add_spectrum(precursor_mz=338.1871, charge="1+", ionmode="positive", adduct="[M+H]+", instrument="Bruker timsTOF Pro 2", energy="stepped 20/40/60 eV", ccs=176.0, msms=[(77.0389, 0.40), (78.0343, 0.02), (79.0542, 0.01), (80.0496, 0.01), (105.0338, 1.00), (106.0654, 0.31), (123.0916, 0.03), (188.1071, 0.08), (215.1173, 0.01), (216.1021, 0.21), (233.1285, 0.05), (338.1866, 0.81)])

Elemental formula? C20H23N3O2. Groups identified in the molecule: amide, benzene ring, pyridine, piperidine. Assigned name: 1-benzoyl-N-[1-(pyridin-3-yl)ethyl]piperidine-3-carboxamide. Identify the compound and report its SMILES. CC(NC(=O)C1CCCN(C(=O)c2ccccc2)C1)c1cccnc1.
